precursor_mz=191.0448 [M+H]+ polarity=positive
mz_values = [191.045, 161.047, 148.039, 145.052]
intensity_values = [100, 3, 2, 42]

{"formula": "C9H6N2O3", "precursor_ion": "C9H7N2O3+", "neutral_losses": "NO2 (a nitro radical) to 145.052", "class": "Organoheterocyclic compounds > Quinolines and derivatives > Nitroquinolines and derivatives", "smiles": "O=[N+]([O-])c1ccc(O)c2ncccc12", "name": "Nitroxoline", "instrument": "Orbitrap ID-X", "collision_energy": "NCE 20"}
